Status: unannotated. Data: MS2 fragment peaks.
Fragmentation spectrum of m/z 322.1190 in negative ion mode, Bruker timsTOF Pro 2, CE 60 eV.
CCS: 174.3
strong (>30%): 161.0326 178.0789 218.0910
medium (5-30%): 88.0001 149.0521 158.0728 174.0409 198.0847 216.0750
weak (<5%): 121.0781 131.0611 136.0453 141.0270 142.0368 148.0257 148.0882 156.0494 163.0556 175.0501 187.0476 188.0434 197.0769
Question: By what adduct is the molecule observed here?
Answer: [M-H]-
Question: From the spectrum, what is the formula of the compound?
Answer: C13H17F4N3O2
Question: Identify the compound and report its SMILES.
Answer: O=C(OCCCF)N1CCC(c2ncc(C(F)(F)F)[nH]2)CC1
